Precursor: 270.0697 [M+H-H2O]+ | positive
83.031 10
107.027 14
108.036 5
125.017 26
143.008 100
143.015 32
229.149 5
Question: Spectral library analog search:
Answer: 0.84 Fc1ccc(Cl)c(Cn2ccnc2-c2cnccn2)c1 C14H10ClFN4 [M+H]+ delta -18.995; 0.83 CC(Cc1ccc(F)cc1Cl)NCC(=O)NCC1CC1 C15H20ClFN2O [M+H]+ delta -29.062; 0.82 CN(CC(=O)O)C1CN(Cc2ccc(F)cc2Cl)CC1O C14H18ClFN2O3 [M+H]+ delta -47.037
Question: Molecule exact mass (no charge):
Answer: 287.0724
Question: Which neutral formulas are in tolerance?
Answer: C13H15ClFNO3 (+1.9 ppm), C9H14ClN7S (+3.5 ppm), C6H12ClF2N7O2 (+7.3 ppm); 41 CHNOPSFCl formulas within 10 ppm
Question: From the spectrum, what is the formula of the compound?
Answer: C13H15ClFNO3
Question: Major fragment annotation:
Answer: 143.008 C7H5ClF+, 108.036 C7H5F+
Question: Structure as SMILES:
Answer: CC(C)(CNC(=O)Cc1c(F)cccc1Cl)C(=O)O
Question: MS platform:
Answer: Bruker timsTOF Pro 2
Question: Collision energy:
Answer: 60 eV
Question: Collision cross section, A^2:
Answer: 158.7
